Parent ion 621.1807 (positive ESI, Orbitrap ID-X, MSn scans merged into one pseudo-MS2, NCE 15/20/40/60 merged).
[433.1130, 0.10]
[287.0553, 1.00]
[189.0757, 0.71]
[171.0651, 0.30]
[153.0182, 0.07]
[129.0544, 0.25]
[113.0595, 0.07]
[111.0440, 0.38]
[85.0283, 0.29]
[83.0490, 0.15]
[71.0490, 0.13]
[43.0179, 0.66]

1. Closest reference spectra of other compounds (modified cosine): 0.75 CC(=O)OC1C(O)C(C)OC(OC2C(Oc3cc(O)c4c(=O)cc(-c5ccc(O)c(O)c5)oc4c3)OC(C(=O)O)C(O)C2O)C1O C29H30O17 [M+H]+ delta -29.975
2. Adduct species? [M+H]+
3. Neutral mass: 620.1741
4. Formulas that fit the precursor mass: C29H32O15 (-1.1 ppm), C29H23F3N8O5 (-1.5 ppm), C36H35Cl2FO2S (+2.5 ppm), C26H33Cl2F3N6O2S (+3.1 ppm); 508 CHNOPSFCl formulas within 5 ppm
5. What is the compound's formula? C29H32O15
6. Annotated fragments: 287.0553 C15H11O6+; 189.0757 C8H13O5+; 171.0651 C8H11O4+; 111.0440 C6H7O2+; 43.0179 C2H3O+
7. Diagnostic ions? 153.0182 = flavonoid A-ring RDA ion (1,3A+)
8. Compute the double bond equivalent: 14
9. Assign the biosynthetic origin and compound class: Shikimates and Phenylpropanoids / Flavonoids
10. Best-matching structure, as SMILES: CC(=O)OC1C(O)C(C)OC(Oc2c(-c3ccc(O)cc3)oc3cc(OC4OC(C)C(O)C(O)C4O)cc(O)c3c2=O)C1O
11. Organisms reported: Psacalium megaphyllum
